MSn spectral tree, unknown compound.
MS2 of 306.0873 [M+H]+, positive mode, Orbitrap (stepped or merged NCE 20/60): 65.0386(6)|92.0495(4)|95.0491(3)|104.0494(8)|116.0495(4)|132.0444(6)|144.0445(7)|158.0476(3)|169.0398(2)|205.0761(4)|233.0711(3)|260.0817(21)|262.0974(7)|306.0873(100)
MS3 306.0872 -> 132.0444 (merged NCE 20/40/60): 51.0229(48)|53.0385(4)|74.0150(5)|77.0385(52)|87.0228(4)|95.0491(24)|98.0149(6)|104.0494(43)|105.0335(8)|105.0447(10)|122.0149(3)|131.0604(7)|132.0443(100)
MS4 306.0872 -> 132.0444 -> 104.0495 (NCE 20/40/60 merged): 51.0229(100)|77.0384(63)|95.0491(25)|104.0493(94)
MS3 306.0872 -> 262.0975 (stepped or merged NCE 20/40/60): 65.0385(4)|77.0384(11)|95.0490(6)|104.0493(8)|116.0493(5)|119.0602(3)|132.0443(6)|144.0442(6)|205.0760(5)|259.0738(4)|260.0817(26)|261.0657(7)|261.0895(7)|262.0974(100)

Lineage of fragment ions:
C17H12N3O3+ -(CO2)-> C16H12N3O+
What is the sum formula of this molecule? C17H11N3O3
Structural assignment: c1ccc2c(c1)oc1c(Nc3cccc(C(=O)O)c3)ncnc12
Compound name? 3-([1]benzofuro[3,2-d]pyrimidin-4-ylamino)benzoic acid
